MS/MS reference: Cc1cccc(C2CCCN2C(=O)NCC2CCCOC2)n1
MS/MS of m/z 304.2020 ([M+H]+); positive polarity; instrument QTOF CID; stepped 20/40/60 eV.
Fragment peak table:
- +++, > 30 %: 189.103 [C11H13N2O+] / 163.124 [C10H15N2+] / 94.066 [C6H8N+]
- ++, 5–30 %: 304.202 [C17H26N3O2+] / 146.097 [C10H12N+] / 144.081 [C10H10N+] / 134.097 [C9H12N+] / 133.088 [C9H11N+] / 132.081 [C9H10N+] / 131.074 [C9H9N+]
- +, ≤ 5 %: 130.066 [C9H8N+] / 120.082 [C8H10N+] / 107.074 [C7H9N+] / 106.066 [C7H8N+] / 70.065 [C4H8N+]
Ion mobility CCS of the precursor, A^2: 172.9
